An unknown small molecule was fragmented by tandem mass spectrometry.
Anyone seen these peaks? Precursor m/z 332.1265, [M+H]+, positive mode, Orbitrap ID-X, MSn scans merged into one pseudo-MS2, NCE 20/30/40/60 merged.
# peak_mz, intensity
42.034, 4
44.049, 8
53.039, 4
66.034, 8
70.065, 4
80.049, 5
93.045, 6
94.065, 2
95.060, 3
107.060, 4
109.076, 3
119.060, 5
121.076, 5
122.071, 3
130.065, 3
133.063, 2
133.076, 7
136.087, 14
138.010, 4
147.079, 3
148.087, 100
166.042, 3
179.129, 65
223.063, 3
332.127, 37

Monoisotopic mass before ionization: 331.1200
Which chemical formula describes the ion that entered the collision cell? C16H19ClN5O+
Assign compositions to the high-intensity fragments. 179.129 C9H15N4+; 148.087 C8H10N3+; 136.087 C7H10N3+; 66.034 C4H4N+; 44.049 C2H6N+
Any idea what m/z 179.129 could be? C9H15N4+
The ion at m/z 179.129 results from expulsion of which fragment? C7H4ClNO
Formula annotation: C16H18ClN5O
Double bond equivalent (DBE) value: 10
Structural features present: urea; benzene ring; aryl chloride
Translate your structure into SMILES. C1(N(C)C(=O)Nc2ccccc2Cl)CN(c2ccc(C)nn2)C1
